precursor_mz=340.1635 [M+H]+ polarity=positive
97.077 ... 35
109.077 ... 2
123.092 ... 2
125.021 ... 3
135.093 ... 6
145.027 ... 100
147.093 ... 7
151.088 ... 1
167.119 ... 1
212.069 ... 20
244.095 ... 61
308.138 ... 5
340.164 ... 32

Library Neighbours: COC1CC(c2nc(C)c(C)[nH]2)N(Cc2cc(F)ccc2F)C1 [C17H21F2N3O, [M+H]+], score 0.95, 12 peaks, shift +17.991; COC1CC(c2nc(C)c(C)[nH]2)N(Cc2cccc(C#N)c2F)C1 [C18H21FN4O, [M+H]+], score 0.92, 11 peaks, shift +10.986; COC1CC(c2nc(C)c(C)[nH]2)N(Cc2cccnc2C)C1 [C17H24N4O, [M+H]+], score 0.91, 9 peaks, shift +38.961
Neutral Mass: 339.1558
Formula: C17H20F3N3O
Neutral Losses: CH4O (methanol) to 308.138
Smiles: COC1CC(c2nc(C)c(C)[nH]2)N(Cc2cc(F)c(F)cc2F)C1
Instrument: Bruker timsTOF Pro 2
Collision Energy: 20/40/60 eV combined
Ccs: 173.6
